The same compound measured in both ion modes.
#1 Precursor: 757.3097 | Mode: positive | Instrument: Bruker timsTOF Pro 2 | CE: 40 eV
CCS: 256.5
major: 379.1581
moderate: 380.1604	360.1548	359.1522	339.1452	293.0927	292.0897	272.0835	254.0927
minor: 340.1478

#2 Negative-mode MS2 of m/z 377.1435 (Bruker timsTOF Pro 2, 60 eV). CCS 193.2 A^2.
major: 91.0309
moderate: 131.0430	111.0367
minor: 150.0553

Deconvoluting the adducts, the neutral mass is 378.1512 from 757.3097 as [2M+H]+; 378.1508 from 377.1435 as [M-H]-.
Formula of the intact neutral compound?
C18H20F2N4O3
Label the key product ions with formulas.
from the [2M+H]+ precursor, 379.1581 C18H21F2N4O3+, 339.1452 C18H19N4O3+, 292.0897 C14H12F2N3O2+, 272.0835 C14H11FN3O2+, 254.0927 C14H12N3O2+
Proposed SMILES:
Cc1ccc(NC(=O)c2cn(C)nc2C(F)F)cc1C(=O)N1CCOCC1
